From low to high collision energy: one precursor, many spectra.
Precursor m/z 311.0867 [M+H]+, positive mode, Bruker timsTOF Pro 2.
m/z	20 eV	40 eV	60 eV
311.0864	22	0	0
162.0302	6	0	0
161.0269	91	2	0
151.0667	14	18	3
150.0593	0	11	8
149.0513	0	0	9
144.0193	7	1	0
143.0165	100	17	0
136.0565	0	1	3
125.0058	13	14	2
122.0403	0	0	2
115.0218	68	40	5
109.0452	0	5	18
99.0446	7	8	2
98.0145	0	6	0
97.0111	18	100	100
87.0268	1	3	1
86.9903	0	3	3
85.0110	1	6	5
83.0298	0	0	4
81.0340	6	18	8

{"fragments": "151.0667 C8H8FN2+, 109.0452 C7H6F+, 97.0111 C5H5S+", "formula": "C14H15FN2O3S", "smiles": "c1cc(C)c(F)cc1-c1noc(CC2CCCS2(=O)=O)n1"}
